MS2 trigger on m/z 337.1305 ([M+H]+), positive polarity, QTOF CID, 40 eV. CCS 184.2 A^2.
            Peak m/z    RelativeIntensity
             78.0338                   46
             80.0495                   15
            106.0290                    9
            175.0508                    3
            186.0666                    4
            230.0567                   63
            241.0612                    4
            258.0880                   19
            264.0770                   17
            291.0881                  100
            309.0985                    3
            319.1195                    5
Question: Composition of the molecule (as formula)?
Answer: C18H16N4O3
Question: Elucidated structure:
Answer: CCOC(=O)c1ccc(-n2ccnc2)c(NC(=O)c2ccccn2)c1
